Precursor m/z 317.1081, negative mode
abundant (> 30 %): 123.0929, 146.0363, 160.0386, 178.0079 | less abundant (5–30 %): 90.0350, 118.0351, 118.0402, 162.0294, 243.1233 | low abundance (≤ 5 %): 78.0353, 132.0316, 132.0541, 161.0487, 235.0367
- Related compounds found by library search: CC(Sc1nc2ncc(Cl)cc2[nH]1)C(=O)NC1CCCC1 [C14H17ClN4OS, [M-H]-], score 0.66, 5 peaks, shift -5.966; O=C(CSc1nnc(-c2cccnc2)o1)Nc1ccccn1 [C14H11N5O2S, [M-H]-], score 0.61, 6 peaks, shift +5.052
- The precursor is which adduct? [M-H]-
- Which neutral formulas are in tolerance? C15H24ClO3P (+0.7 ppm), C23H14N2 (-1.0 ppm), C15H18N4O2S (+1.0 ppm), C14H22O6S (+5.2 ppm), C7H23ClN8S2 (-6.9 ppm); 59 CHNOPSFCl formulas within 10 ppm
- Formula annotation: C15H18N4O2S
- Inferred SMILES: O=C(CSc1nnc(-c2ccncc2)o1)NC1CCCCC1
- Known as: N-cyclohexyl-2-{[5-(pyridin-4-yl)-1,3,4-oxadiazol-2-yl]sulfanyl}acetamide
- Instrument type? Bruker timsTOF Pro 2
- Collision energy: 40 eV
- CCS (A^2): 181.5
